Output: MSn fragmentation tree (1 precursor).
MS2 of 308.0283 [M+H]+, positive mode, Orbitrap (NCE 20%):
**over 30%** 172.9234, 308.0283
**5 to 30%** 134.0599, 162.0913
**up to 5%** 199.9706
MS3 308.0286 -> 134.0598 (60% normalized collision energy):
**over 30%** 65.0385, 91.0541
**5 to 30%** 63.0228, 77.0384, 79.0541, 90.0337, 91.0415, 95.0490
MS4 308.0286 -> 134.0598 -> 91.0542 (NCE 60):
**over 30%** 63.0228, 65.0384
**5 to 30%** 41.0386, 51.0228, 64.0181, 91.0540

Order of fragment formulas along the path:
C14H15BrNO2+ -(C6H7BrO)-> C8H8NO+ -(CHNO)-> C7H7+
What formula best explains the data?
C14H14BrNO2
Give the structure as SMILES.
CCN(C(=O)c1ccc(Br)o1)c1cccc(C)c1
